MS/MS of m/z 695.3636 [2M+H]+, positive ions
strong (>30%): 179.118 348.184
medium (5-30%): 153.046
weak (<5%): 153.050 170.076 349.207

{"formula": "C17H25N5OS", "name": "N-[(6S)-2-amino-4,5,6,7-tetrahydro-1,3-benzothiazol-6-yl]-5-methyl-1-(pentan-3-yl)-1H-pyrazole-4-carboxamide", "smiles": "CCC(CC)n1ncc(C(=O)NC2CCc3nc(N)sc3C2)c1C", "instrument": "Bruker timsTOF Pro 2", "collision_energy": "20/40/60 eV combined", "ccs": "279.6"}
